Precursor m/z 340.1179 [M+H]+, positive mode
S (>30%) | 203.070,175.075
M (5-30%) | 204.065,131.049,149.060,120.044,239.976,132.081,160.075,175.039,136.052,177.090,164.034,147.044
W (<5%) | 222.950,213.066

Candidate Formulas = C19H17NO5 (-0.1 ppm), C7H17F4N7O2S (+1.7 ppm), C20H21NS2 (-2.7 ppm), C13H23Cl2N3O3 (-3.0 ppm), C14H17F4NO4 (+3.7 ppm); 36 CHNOPSFCl formulas within 5 ppm
Formula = C19H17NO5
Fragments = 204.065 C11H10NO3+, 203.070 C12H11O3+, 175.075 C11H11O2+, 149.060 C9H9O2+, 131.049 C9H7O+
Rdbe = 12
Groups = carboxylic acid, amide, benzene ring
Smiles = C1(C(=O)Nc2ccc(C(=O)O)cc2)CC1c1ccc2c(c1)OCCO2
Instrument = Orbitrap ID-X
Collision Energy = NCE 30
